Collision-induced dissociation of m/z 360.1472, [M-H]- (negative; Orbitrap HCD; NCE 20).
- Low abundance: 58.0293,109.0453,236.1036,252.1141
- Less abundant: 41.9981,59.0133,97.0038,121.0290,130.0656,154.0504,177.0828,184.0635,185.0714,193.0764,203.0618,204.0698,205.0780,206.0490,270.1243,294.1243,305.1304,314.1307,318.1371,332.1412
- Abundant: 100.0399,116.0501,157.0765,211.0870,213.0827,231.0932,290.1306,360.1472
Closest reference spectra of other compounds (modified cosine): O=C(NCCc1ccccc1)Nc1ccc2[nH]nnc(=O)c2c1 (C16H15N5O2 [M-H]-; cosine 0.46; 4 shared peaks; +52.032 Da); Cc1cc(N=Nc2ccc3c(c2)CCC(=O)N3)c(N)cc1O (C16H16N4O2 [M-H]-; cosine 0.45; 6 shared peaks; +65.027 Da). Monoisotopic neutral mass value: 361.1550. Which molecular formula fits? C17H20FN5O3. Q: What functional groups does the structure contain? amide, alcohol, benzene ring, pyrrolidine, aryl fluoride. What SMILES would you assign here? CC(=O)N1CC(O)CC1C(=O)Nc1nnn(Cc2ccccc2F)c1C.
